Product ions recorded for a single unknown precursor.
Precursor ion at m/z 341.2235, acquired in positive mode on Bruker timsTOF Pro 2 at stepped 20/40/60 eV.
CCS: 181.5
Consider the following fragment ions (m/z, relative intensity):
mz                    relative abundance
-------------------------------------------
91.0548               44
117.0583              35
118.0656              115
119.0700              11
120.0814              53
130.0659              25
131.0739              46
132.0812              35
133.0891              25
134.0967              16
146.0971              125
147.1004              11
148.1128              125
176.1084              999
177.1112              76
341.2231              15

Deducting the [M+H]+ adduct from the precursor gives 341.2235 - 1.0073 = 340.2162 Da.
Elemental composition C21H28N2O2 (+3.4 ppm, RDBE 9), picked from 29 formulas within 10 ppm.
Breaking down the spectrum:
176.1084 C11H14NO+, loss of C10H15NO
148.1128 C10H14N+, loss of C11H15NO2
146.0971 C10H12N+, loss of C11H17NO2
131.0739 C9H9N+, loss of C12H20NO2
120.0814 C8H10N+, loss of C13H19NO2
118.0656 C8H8N+, loss of C13H21NO2
91.0548 C7H7+, loss of C14H22N2O2; benzyl/tropylium
Candidate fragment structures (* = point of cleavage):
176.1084 *Cc1ccccc1N1CCOCC1
131.0739 *CNCC(*)c1ccccc1
The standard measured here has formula C21H28N2O2 and structure CCOC(CNCc1ccccc1N1CCOCC1)c1ccccc1.
